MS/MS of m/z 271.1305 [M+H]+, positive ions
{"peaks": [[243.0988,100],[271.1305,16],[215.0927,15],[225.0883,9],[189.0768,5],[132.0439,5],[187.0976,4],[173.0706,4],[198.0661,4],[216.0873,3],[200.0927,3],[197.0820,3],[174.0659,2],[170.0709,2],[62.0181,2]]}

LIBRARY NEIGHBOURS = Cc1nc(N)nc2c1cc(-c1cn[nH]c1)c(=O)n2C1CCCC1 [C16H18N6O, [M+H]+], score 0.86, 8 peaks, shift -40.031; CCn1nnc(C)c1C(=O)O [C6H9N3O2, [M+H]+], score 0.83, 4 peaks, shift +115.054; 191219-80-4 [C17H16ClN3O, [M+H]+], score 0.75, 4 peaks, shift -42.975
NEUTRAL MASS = 270.1229
FORMULA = C13H14N6O
FRAGMENTS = 243.0988 C11H11N6O+, 225.0883 C11H9N6+, 189.0768 C9H9N4O+
RDBE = 10
GROUPS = pyridine; pyrazole; pyrimidine
SMILES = CCn1c(=O)c(-c2ccn[nH]2)cc2c(C)nc(N)nc21
NAME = voxtalisib
INSTRUMENT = Orbitrap ID-X
COLLISION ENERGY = NCE 45
